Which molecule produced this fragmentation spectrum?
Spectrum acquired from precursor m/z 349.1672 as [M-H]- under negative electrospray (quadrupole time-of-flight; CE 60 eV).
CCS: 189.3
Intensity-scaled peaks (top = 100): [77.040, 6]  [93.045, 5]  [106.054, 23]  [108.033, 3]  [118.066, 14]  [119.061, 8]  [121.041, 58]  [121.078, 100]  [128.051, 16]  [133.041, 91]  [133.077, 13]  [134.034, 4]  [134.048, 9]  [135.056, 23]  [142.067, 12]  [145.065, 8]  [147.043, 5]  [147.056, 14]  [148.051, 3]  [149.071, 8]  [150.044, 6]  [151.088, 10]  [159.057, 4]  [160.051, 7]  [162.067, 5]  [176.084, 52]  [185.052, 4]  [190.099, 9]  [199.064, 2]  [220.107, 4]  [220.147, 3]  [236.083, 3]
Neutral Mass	350.1743
Precursor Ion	C20H21N4O2-
Fragments	176.084 C9H10N3O-, 147.056 C8H7N2O-, 135.056 C7H7N2O-, 133.041 C7H5N2O-, 128.051 C9H6N-, 121.078 C7H9N2-, 121.041 C6H5N2O-, 106.054 C6H6N2-
Formula	C20H22N4O2
Rdbe	12
Groups	amide; nitrile; benzene ring; pyrrolidine; pyrazole
Smiles	N#CC1CN(C(=O)c2c[nH]nc2C2CCOCC2)CC1c1ccccc1
